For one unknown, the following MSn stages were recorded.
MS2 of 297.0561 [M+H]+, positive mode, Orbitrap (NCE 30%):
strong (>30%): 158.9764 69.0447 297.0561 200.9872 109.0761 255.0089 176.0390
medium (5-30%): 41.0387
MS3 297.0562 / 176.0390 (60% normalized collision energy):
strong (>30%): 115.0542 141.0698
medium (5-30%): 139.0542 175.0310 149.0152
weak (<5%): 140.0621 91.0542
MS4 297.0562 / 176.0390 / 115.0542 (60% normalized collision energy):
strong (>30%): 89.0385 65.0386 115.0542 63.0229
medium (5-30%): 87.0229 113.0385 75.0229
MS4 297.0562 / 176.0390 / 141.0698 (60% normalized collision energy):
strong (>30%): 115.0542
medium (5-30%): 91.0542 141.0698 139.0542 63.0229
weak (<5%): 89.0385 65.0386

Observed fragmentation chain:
C14H15Cl2N2O+, minus C3H6ClN2O gives C11H9Cl+, minus Cl gives C11H9+
1. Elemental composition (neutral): C14H14Cl2N2O
2. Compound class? Benzylethers
3. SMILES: C=CCOC(Cn1ccnc1)c1ccc(Cl)cc1Cl
4. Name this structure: Enilconazole
